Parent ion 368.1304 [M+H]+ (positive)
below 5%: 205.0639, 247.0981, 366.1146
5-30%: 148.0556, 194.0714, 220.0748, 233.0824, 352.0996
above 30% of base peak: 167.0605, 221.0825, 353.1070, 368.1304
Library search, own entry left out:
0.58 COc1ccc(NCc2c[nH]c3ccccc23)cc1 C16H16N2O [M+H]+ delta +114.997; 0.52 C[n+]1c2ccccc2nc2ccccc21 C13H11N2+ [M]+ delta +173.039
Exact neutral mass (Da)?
367.1233
Which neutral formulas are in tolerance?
C18H19F2NO5 (0.0 ppm), C15H24Cl2FN3O2 (+0.4 ppm), C22H14FN5 (-0.5 ppm), C11H19F2N7O3S (-1.9 ppm), C13H22FN3O6S (+4.9 ppm); 45 CHNOPSFCl formulas within 5 ppm
Formula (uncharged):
C22H14FN5
Functional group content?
benzene ring, pyridine, indole, imidazole, aryl fluoride
What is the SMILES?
Cc1[nH]c2ccc(F)cc2c1-c1nc2c3cccnc3c3ncccc3c2[nH]1
Instrument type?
Orbitrap ID-X
CE:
60% (normalized)
